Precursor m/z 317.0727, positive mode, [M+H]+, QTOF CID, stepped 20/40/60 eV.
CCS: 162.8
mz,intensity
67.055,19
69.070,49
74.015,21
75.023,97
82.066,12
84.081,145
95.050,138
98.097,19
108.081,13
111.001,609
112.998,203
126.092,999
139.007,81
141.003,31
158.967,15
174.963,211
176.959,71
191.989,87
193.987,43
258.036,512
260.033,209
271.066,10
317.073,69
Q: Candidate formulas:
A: C13H17ClN2O3S (+1.8 ppm), C12H22Cl2O3S (-3.9 ppm), C9H15F2N2O6P (+5.8 ppm); 77 CHNOPSFCl formulas within 10 ppm
Q: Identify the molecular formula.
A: C13H17ClN2O3S
Q: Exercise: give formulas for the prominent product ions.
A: 258.036 C11H13ClNO2S+; 191.989 C6H7ClNO2S+; 174.963 C6H4ClO2S+; 126.092 C7H12NO+; 95.050 C6H7O+; 84.081 C5H10N+; 75.023 C6H3+; 69.070 C5H9+
Q: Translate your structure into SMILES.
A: CNC(=O)C1(NS(=O)(=O)c2ccccc2Cl)CCCC1
